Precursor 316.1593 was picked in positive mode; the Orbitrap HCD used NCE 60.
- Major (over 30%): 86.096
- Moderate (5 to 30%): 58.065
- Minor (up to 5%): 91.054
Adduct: [M+H]+
Formula: C16H21N5S
Precursor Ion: C16H22N5S+
Fragments: 86.096 C5H12N+, 58.065 C3H8N+
Rdbe: 9
Groups: tertiary amine; benzene ring
Smiles: CCN(CC)Cc1nnc2sc(CCc3ccccc3)nn12
